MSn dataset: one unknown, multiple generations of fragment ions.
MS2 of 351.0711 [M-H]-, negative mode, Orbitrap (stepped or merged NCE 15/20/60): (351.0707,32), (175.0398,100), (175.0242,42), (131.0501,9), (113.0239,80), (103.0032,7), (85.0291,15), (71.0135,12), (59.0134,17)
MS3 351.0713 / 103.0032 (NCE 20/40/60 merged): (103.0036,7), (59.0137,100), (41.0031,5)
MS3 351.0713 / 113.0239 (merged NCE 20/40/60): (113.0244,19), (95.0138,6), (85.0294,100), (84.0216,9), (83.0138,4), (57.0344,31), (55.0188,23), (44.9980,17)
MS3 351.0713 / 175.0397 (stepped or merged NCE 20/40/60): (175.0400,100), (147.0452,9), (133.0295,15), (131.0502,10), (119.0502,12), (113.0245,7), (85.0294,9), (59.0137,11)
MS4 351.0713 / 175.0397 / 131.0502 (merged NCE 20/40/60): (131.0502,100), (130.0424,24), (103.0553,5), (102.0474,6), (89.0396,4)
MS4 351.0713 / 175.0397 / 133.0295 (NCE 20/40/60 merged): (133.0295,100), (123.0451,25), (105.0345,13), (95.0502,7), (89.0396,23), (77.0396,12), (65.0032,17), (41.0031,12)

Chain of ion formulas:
C16H15O9-, minus C13H12O5 gives C3H3O4-
C16H15O9-, minus C11H10O6 gives C5H5O3-
C16H15O9-, minus C6H8O6 gives C10H7O3-, minus CO2 gives C9H7O-
C16H15O9-, minus C6H8O6 gives C10H7O3-, minus C2H2O gives C8H5O2-
FORMULA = C16H16O9
CLASS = Coumarin glycosides
SMILES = C1(Oc2ccc3c(C)cc(=O)oc3c2)OC(C(=O)O)C(O)C(O)C1O
NAME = 4-Methylumbelliferylglucuronide
